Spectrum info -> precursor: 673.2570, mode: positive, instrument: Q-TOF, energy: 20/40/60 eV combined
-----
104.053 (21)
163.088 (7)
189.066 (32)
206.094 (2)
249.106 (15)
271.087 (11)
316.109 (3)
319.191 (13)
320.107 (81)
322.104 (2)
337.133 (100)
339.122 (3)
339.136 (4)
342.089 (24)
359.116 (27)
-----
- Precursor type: [2M+H]+
- Formula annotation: C15H20N4O3S
- Major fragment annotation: 249.106 C13H17N2OS+; 163.088 C9H11N2O+; 104.053 C4H10NS+
- SMILES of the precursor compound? NC(=O)NC(=O)CNc1ccc(CC(=O)N2CCSCC2)cc1
